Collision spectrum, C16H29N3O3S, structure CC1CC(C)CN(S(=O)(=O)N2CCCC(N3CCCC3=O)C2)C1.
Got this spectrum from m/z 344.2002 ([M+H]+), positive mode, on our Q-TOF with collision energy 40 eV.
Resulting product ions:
82.0652 31
84.0446 11
84.0810 43
138.0916 48
151.1232 16
167.1183 61
231.0803 100
233.0781 8
CCS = 177.8
